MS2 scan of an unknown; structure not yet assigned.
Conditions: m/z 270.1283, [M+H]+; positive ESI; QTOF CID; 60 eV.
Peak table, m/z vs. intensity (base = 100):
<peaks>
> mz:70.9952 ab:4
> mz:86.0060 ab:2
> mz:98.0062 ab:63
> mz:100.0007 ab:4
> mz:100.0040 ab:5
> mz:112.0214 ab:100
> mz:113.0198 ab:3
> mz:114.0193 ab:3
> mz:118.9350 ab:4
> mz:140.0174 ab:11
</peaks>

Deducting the [M+H]+ adduct from the precursor gives 270.1283 - 1.0073 = 269.1210 Da.
For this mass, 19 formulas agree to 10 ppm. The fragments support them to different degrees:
C12H19N3O2S +4.6 ppm, 91%
C14H17F2NO2 -6.4 ppm, 55%
C9H17F2N3O4 +8.6 ppm, 58%
C7H17F2N7S -8.9 ppm, 87%
Most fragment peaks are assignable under C12H19N3O2S, so it is kept (+4.6 ppm, RDBE 5).
Identify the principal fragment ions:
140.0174 C6H6NOS+, loss of C6H14N2O
112.0214 C5H6NS+, loss of C7H14N2O2
98.0062 C4H4NS+, loss of C8H16N2O2
Structural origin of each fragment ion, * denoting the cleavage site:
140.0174 *C(=O)CCc1nccs1
112.0214 *CCc1nccs1
98.0062 *Cc1nccs1
Thus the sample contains 1-[4-(2-hydroxyethyl)piperazin-1-yl]-3-(1,3-thiazol-2-yl)propan-1-one (C12H19N3O2S), drawn as O=C(CCc1nccs1)N1CCN(CCO)CC1.
Be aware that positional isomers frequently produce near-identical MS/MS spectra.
